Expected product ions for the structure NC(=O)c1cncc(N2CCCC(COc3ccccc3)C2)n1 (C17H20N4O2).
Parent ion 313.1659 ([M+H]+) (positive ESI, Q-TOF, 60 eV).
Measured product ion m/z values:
77.0393 647 C6H5+
81.0454 422 C4H5N2+
116.0501 364
119.0555 536
120.0585 405
121.0707 415
133.0691 682
146.0713 467 C8H8N3+
151.0619 999 C6H7N4O+
160.0873 872 C9H10N3+
174.1029 376 C10H12N3+
